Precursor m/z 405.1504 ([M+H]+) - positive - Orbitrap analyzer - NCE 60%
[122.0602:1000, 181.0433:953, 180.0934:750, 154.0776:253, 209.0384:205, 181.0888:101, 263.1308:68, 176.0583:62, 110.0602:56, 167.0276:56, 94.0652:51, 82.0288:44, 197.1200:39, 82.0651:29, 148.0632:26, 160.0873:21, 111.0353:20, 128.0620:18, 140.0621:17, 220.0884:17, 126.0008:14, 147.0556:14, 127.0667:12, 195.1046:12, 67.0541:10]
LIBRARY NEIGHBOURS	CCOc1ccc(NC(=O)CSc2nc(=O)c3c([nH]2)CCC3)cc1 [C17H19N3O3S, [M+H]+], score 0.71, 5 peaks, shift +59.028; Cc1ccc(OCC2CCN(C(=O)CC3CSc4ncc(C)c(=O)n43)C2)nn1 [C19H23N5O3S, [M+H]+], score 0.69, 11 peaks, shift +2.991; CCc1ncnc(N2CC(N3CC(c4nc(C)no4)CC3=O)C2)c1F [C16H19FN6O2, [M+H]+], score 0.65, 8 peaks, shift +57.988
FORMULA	C18H21FN6O2S
SMILES	Cc1ncnc(N2CCN(C(=O)CC3CSc4ncc(C)c(=O)n43)CC2)c1F
